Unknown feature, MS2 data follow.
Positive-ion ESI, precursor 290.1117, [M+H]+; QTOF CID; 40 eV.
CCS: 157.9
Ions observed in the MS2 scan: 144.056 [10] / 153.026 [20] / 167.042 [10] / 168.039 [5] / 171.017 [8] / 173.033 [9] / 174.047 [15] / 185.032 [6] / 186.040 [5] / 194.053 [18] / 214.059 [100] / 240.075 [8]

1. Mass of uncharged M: 289.1038
2. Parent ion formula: C12H15F3N3O2+
3. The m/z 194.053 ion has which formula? C9H6F2N3+
4. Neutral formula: C12H14F3N3O2
5. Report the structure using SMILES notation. COCC(O)CN(C)c1nc(C(F)(F)F)ccc1C#N
6. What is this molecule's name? 2-[(2-hydroxy-3-methoxypropyl)(methyl)amino]-6-(trifluoromethyl)pyridine-3-carbonitrile
